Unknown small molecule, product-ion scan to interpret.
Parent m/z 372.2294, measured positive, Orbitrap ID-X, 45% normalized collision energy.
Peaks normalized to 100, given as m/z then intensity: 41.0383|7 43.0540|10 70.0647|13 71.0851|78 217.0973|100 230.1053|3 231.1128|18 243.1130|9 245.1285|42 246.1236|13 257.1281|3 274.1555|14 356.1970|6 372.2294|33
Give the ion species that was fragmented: [M+H]+. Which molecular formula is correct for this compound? C21H29N3O3. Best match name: 1-[2-(3,4-DIMETHOXYPHENYL)-4H,5H,6H,7H,8H-PYRAZOLO[1,5-A][1,4]DIAZEPIN-5-YL]-2-ETHYLBUTAN-1-ONE. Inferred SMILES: c1c(-c2ccc(OC)c(OC)c2)nn2c1CN(C(=O)C(CC)CC)CCC2.
